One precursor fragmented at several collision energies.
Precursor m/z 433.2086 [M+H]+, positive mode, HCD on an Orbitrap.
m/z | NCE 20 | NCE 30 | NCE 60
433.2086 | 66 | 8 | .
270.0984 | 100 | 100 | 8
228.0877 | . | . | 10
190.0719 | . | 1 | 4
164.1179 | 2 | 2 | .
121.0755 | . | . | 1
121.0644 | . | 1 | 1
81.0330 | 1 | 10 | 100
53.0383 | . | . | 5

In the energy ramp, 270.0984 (C13H12N5O2+) starts as the base peak and 81.0330 (C5H5O+) ends as it.
Question: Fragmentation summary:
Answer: 270.0984 C13H12N5O2+; 228.0877 C11H10N5O+; 81.0330 C5H5O+
Question: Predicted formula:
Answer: C22H24N8O2
Question: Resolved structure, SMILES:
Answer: c12ccc(NCc3ccco3)nn1c(CCC(=O)N1CCN(c3ccccn3)CC1)nn2
